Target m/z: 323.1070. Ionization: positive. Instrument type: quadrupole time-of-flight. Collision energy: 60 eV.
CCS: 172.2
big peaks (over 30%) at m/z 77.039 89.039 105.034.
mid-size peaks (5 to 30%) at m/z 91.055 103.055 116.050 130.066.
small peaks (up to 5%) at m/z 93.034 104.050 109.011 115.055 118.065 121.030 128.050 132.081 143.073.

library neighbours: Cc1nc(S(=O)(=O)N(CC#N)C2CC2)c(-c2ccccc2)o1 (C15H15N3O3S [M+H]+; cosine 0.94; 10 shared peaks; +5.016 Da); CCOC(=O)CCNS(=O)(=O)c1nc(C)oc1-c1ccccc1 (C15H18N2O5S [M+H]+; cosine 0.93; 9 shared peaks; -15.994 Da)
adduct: [M+H]+
neutral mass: 322.0987
formula: C15H18N2O4S
fragments: 130.066 C9H8N+; 116.050 C8H6N+; 77.039 C6H5+
smiles: CCOC1CN(S(=O)(=O)c2nc(C)oc2-c2ccccc2)C1
